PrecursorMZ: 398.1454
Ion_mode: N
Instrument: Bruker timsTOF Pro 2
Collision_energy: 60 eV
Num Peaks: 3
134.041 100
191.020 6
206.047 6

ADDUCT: [M-H]-
FORMULA: C20H22FN5OS
PRECURSOR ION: C20H21FN5OS-
SMILES: Cc1nc(Cc2ccc(F)cc2)sc1C(=O)N1CC(N)C(c2ccnn2C)C1
